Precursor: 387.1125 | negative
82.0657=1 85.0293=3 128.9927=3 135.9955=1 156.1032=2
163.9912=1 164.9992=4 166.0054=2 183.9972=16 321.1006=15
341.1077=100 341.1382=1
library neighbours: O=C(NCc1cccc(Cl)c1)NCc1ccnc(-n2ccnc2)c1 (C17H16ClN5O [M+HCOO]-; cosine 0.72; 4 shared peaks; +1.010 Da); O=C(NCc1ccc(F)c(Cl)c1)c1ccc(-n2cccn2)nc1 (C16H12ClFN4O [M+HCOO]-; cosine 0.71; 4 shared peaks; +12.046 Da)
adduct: [M+HCOO]-
candidate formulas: C16H20ClFN2O3 (-1.0 ppm), C15H12F2N8 (-2.9 ppm), C9H16F6N4O3 (+4.8 ppm), C20H14N4O2 (+7.7 ppm); 76 CHNOPSFCl formulas within 10 ppm
formula: C16H20ClFN2O3
precursor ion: C17H21ClFN2O5-
fragments: 341.1077 C16H19ClFN2O3-, 321.1006 C16H18ClN2O3-, 183.9972 C8H4ClFNO-, 85.0293 C4H5O2-
smiles: CC1CN(C(=O)NCc2ccc(Cl)cc2F)CC2(CCOC2)O1
instrument: Bruker timsTOF Pro 2
collision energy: stepped 20/40/60 eV
ccs: 189.1
